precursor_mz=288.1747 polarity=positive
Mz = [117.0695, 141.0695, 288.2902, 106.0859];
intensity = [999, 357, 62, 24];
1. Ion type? [M+H]+
2. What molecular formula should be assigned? C21H21N
3. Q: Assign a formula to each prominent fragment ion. 141.0695 C11H9+; 117.0695 C9H9+
4. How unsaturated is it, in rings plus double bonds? 12
5. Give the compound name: Naftifine
6. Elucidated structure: CN(CC=Cc1ccccc1)Cc1cccc2ccccc12
7. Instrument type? Orbitrap ID-X
8. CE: NCE 30
